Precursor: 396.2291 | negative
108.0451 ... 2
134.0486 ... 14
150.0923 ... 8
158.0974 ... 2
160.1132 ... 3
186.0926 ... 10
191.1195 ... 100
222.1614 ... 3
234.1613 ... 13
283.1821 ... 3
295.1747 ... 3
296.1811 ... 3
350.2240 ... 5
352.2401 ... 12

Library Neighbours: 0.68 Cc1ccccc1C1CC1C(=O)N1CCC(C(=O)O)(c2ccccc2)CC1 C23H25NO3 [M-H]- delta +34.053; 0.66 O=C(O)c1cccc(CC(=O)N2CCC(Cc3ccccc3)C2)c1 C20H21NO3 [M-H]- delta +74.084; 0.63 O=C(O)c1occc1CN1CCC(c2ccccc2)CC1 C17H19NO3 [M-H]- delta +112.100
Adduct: [M-H]-
Formula: C23H31N3O3
Fragments: 352.2401 C22H30N3O-, 234.1613 C13H20N3O-, 191.1195 C11H15N2O-, 186.0926 C12H12NO-, 134.0486 C7H6N2O-
Neutral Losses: CO2 (carbon dioxide) to 352.2401
Rdbe: 10
Groups: carboxylic acid; amide; benzene ring; piperidine; pyrazole
Smiles: Cc1nn(CC(C)C)c(C)c1CC(=O)N1CCC(C(=O)O)(c2ccccc2)CC1
Name: 1-{2-[3,5-dimethyl-1-(2-methylpropyl)-1H-pyrazol-4-yl]acetyl}-4-phenylpiperidine-4-carboxylic acid
Instrument: Bruker timsTOF Pro 2
Collision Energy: 40 eV
Ccs: 202.5
